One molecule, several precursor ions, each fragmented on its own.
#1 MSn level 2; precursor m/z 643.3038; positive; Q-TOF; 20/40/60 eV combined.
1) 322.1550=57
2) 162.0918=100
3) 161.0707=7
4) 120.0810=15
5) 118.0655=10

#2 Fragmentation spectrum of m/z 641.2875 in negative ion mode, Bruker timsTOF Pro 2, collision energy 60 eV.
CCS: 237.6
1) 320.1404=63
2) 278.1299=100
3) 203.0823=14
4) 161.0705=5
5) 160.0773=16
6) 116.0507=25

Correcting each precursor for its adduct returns 321.1483 from 643.3038 as [2M+H]+, 321.1474 from 641.2875 as [2M-H]-.
Q: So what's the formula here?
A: C19H19N3O2
Q: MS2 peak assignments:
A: from the [2M+H]+ precursor, 322.1550 C19H20N3O2+, 162.0918 C10H12NO+, 161.0707 C9H9N2O+, 120.0810 C8H10N+, 118.0655 C8H8N+
Q: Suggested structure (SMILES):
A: CC(NC(=O)c1cc2ccccc2[nH]1)c1cccc(NC(C)=O)c1
